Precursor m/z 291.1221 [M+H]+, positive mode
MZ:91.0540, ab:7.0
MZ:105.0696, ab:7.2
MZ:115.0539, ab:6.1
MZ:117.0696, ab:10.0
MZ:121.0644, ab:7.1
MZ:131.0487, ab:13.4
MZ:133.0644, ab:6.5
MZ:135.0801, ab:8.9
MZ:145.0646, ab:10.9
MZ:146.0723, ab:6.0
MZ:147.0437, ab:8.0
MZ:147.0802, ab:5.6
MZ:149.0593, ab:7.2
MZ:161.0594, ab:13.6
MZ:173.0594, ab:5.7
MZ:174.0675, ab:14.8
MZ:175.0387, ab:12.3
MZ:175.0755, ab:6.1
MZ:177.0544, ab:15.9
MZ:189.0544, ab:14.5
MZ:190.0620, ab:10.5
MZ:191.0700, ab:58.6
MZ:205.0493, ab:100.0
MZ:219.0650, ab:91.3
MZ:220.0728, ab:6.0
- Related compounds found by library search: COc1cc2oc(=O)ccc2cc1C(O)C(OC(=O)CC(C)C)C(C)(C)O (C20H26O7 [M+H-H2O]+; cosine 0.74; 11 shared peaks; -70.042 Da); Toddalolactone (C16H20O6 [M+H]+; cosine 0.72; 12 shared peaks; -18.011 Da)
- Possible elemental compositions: C11H19ClN4O3 (+0.9 ppm), C16H18O5 (-2.1 ppm), C8H20ClFN4O4 (-3.1 ppm); 16 CHNOPSFCl formulas within 5 ppm
- So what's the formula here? C16H18O5
- Neutral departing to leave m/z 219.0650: C4H8O
- What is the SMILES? C=C(C)C(O)Cc1c(OC)cc2oc(=O)ccc2c1OC
- Identify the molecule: (-)-Toddanol
- Which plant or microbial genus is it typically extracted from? Toddalia
- Instrument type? Orbitrap ID-X
- Collision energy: NCE 60%
